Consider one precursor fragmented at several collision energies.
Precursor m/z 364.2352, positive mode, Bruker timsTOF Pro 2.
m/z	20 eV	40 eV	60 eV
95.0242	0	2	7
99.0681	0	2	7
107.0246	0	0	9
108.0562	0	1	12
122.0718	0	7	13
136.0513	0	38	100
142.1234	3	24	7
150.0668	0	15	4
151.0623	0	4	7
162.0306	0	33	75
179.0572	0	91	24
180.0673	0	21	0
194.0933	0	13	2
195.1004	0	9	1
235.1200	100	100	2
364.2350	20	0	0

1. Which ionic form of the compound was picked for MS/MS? [M+H]+
2. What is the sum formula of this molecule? C18H29N5O3
3. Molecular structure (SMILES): CCCCn1c(=O)[nH]c(=O)c2c1nc(CN1CCOC(C(C)C)C1)n2C
